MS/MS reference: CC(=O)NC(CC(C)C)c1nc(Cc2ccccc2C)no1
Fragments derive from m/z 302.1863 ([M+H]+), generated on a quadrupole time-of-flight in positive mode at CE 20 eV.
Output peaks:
strong (>30%): 86.097 105.071 128.108 147.092
medium (5-30%): 175.088 243.150 260.177 302.187
weak (<5%): 132.069 156.103 201.103
